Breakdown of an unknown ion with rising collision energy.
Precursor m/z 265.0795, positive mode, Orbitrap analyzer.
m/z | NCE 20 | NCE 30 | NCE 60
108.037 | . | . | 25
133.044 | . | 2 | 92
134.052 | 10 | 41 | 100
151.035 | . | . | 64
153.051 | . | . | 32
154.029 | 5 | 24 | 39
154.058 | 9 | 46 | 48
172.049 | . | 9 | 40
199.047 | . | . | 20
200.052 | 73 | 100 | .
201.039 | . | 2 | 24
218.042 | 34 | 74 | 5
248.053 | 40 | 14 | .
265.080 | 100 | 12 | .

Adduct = [M+H]+
Fragments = 248.053 C10H9F3NO3+; 218.042 C9H7F3NO2+; 201.039 C9H6F3NO+; 200.052 C9H8F2NO2+; 199.047 C9H6F3N2+; 172.049 C9H7F3+; 154.029 C7H5FNO2+
Formula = C10H11F3N2O3
Smiles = CC(N)(c1cc([N+](=O)[O-])ccc1F)C(F)(F)CO
